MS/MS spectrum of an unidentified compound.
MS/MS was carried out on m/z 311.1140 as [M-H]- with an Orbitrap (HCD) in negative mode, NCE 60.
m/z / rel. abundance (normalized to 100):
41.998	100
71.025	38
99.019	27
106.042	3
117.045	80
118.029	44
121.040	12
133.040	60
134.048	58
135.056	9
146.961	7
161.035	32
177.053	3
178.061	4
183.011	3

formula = C16H16N4O3
smiles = COc1ccc(C=NNC(=O)CNC(=O)c2ccncc2)cc1
